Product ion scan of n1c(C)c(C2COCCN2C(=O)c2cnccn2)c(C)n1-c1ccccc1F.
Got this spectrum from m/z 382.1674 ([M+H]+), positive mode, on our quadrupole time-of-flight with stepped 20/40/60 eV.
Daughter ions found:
Dominant (above 30% of base peak): 233.1093 [C13H14FN2O+]	382.1684 [C20H21FN5O2+]. Intermediate (5-30%): 79.0298	106.0405 [C5H4N3+]	107.0243 [C5H3N2O+]	136.0562	150.0669	191.0987 [C11H12FN2+]	192.0773 [C9H10N3O2+]	203.0986 [C12H12FN2+]. Minor (below 5%): 146.0722	162.0721.
